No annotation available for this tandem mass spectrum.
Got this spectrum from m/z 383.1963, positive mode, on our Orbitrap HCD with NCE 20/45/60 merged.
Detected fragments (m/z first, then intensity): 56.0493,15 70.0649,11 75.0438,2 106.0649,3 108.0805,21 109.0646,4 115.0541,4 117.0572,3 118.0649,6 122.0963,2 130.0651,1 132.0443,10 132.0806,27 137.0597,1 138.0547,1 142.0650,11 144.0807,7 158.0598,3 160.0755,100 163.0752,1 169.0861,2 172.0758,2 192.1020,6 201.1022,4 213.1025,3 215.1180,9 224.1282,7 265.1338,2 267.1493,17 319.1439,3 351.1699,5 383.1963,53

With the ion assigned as [M+H]+, the free molecule has mass 383.1963 - 1.0073 = 382.1890.
35 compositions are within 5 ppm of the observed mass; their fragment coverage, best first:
C16H27N6O3P +2.1 ppm, 100%
C15H23FN8O3 +3.4 ppm, 100%
C22H26N2O4 -0.6 ppm, 99%
Coverage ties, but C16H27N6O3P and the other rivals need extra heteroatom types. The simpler C22H26N2O4 is right (-0.6 ppm; RDBE 11).
The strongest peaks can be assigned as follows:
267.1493 C17H19N2O+, loss of C5H8O3
215.1180 C13H15N2O+, loss of C9H12O3
160.0755 C10H10NO+, loss of C12H17NO3
142.0650 C10H8N+, loss of C12H19NO4
132.0806 C9H10N+, loss of C13H17NO4
132.0443 C8H6NO+, loss of C14H21NO3
108.0805 C7H10N+, loss of C15H17NO4
70.0649 C4H8N+, loss of C18H19NO4; pyrrolinium (proline/pyrrolidine immonium)
56.0493 C3H6N+, loss of C19H21NO4
Final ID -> C12(CCN3CC(C=C)C(C(=COC)C(=O)OC)CC31)C(=O)Nc1ccccc12 | C22H26N2O4
Structural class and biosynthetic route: Alkaloids; Tryptophan alkaloids
